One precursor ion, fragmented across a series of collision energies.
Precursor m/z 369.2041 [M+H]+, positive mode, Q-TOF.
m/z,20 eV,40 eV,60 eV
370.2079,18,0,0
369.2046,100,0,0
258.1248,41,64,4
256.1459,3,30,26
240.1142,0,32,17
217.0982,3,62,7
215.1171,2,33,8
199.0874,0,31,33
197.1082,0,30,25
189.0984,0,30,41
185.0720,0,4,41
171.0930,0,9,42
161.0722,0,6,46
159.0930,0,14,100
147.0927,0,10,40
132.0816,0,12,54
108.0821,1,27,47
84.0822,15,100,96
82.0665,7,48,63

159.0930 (C10H11N2+) becomes the base peak at high energy, while 369.2046 (C19H25N6O2+) holds that role at low energy.
Q: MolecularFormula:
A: C19H24N6O2
Q: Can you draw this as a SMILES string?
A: N1C(=O)CCCc2cc(NC(=O)c3nnn(C4CCNCC4)c3C)ccc21
Q: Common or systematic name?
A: 5-methyl-N-(2-oxo-2,3,4,5-tetrahydro-1H-1-benzazepin-7-yl)-1-(piperidin-4-yl)-1H-1,2,3-triazole-4-carboxamide
